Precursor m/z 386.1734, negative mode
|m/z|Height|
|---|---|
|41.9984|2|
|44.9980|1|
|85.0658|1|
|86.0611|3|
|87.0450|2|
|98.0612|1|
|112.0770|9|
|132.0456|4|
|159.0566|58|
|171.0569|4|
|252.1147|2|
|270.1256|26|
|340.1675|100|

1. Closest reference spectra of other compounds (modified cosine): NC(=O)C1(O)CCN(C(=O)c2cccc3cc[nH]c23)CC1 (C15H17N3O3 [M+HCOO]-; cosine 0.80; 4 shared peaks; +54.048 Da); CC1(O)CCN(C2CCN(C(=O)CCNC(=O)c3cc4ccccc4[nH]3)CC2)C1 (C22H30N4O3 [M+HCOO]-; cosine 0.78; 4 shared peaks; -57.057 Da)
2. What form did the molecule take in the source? [M+HCOO]-
3. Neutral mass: 341.1739
4. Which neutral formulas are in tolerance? C16H30ClF2NS (-1.0 ppm), C10H25FN7O3P (+3.4 ppm), C19H23N3O3 (+3.7 ppm); 21 CHNOPSFCl formulas within 5 ppm
5. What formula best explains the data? C19H23N3O3
6. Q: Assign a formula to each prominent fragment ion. 340.1675 C19H22N3O3-, 270.1256 C15H16N3O2-, 159.0566 C9H7N2O-
7. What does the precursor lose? CH2O2 (formic acid from the adduct) to 340.1675
8. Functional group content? amide; benzene ring; pyridine; piperidine
9. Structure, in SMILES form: C(CC)C(=O)N1CCCC(C(=O)Nc2cccc3c(=O)[nH]ccc23)C1
10. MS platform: Orbitrap ID-X, MSn scans merged into one pseudo-MS2
11. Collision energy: merged NCE 15/20/40/60
